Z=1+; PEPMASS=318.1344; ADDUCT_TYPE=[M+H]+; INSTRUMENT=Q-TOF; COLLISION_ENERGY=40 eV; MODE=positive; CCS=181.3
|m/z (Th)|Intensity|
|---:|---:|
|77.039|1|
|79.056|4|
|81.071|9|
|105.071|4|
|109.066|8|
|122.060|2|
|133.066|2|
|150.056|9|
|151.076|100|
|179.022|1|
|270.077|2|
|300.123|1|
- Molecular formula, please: C17H19NO5
- Top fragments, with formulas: 151.076 C9H11O2+, 150.056 C8H8NO2+, 81.071 C6H9+
- Assign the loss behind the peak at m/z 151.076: C8H9NO3
- Resolved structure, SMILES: COc1cc(C(=O)O)ccc1NC(=O)c1cc(C(C)C)oc1C
